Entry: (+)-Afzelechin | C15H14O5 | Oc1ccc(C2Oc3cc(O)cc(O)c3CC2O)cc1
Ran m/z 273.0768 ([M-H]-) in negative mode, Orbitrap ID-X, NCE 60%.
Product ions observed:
m/z  int  Ion
41.0030  0.22  C2HO-
57.0342  0.08  C3H5O-
65.0393  0.09  C5H5-
69.0343  0.34
81.0343  0.07  C5H5O-
83.0135  0.39
93.0343  0.58  C6H5O-
95.0500  0.18  C6H7O-
97.0292  1.00  C5H5O2-
107.0500  0.35  C7H7O-
109.0293  0.18  C6H5O2-
119.0500  0.20  C8H7O-
121.0293  0.07  C7H5O2-
123.0449  0.21  C7H7O2-
133.0292  0.09  C8H5O2-
134.0371  0.24  C8H6O2-
135.0449  0.16  C8H7O2-
137.0241  0.31  C7H5O3-
143.0501  0.08
171.0447  0.06
